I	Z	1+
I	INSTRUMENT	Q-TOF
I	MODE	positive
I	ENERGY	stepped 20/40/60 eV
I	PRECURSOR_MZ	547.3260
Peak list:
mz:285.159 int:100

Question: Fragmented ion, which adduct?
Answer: [2M+Na]+
Question: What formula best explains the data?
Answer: C15H22N2O2
